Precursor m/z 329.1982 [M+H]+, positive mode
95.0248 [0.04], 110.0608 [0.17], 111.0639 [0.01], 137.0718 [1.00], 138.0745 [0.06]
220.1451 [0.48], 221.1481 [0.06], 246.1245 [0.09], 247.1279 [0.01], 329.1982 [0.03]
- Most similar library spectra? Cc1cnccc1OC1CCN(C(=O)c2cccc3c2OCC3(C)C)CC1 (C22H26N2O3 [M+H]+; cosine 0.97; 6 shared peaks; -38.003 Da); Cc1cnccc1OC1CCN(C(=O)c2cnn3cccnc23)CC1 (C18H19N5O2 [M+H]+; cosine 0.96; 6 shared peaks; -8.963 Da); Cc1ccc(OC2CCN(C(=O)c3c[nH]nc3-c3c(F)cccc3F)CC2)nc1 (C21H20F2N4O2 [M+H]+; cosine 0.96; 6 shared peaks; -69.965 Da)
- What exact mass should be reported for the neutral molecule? 328.1899
- What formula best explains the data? C18H24N4O2
- Which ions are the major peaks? 220.1451 C12H18N3O+; 137.0718 C7H9N2O+; 110.0608 C6H8NO+; 95.0248 C4H3N2O+
- Proposed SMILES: Cc1cnccc1OC1CCN(C(=O)c2cnn(C(C)C)c2)CC1
- Instrument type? Bruker timsTOF Pro 2
- Energy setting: 20 eV
- Collision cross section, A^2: 194.1
